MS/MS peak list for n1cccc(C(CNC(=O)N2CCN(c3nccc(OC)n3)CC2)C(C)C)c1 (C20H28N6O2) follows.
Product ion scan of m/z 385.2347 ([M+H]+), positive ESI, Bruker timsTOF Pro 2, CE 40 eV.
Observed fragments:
tall (> 30 %): 152.0824 [C7H10N3O+]	195.1244 [C9H15N4O+]	221.1037 [C10H13N4O2+] | medium (5–30 %): 126.0663 [C5H8N3O+]	178.0984 [C9H12N3O+]	179.0936 [C8H11N4O+]	191.1187 [C11H15N2O+] | short (≤ 5 %): 106.0653 [C7H8N+]	109.0405 [C5H5N2O+]	148.1129 [C10H14N+]	205.1348 [C12H17N2O+]
Collision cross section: 186.7
